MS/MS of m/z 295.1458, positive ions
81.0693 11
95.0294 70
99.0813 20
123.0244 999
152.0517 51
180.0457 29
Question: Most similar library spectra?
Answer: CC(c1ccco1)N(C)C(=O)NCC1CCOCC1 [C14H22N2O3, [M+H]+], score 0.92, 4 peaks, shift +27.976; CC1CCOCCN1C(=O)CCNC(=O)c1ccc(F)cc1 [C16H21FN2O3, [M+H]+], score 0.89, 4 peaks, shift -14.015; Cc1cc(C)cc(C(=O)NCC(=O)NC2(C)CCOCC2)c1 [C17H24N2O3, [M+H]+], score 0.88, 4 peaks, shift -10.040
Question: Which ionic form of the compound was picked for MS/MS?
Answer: [M+H]+
Question: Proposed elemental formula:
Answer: C15H19FN2O3
Question: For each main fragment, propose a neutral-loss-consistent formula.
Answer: 152.0517 C8H7FNO+, 123.0244 C7H4FO+, 95.0294 C6H4F+
Question: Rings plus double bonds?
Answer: 7
Question: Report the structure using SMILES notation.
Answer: CC1(NC(=O)CNC(=O)c2cccc(F)c2)CCOCC1
Question: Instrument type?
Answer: Bruker timsTOF Pro 2
Question: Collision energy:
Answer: 40 eV
Question: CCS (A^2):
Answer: 241.4
